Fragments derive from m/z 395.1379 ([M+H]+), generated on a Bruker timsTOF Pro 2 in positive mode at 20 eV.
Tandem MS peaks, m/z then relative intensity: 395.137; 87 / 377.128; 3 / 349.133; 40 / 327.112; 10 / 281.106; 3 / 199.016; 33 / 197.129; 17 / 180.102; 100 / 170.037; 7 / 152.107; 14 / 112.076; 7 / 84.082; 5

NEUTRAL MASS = 394.1295
PRECURSOR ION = C19H24ClN2O5+
FRAGMENTS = 349.133 C18H22ClN2O3+, 199.016 C9H8ClO3+, 180.102 C10H14NO2+
NEUTRAL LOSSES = CH2O2 (formic acid (or H2O + CO)) to 349.133
DIAGNOSTIC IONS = 84.082 = tetrahydropyridinium (piperidine type)
FORMULA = C19H23ClN2O5
RDBE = 9
GROUPS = carboxylic acid, amide, methoxy, benzene ring, piperidine, aryl chloride
SMILES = COc1ccc(C(NC(=O)C2CCCN(C(=O)C3CC3)C2)C(=O)O)cc1Cl
